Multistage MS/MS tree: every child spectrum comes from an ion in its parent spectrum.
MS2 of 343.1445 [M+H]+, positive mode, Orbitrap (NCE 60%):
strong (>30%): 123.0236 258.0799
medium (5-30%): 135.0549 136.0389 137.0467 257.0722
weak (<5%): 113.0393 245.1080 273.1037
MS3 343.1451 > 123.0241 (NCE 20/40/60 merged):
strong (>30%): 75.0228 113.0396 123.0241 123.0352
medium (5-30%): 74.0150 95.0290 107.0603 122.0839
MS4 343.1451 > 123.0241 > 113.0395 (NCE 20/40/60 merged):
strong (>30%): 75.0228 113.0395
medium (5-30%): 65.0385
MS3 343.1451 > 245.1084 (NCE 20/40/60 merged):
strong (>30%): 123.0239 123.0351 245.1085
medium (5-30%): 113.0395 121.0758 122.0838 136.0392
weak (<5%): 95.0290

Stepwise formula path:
C19H20FN2O3+ -(C12H16N2O2)-> C7H4FO+
C19H20FN2O3+ -(C5H6O2)-> C14H14FN2O+
- Which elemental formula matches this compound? C19H19FN2O3
- Give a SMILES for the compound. O=C1N(C)c2ccc(NC(=O)c3cccc(F)c3)cc2OCC1(C)C
